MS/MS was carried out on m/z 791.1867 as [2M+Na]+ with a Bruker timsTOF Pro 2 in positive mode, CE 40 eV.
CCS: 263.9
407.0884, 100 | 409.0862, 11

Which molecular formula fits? C19H17ClN4O3
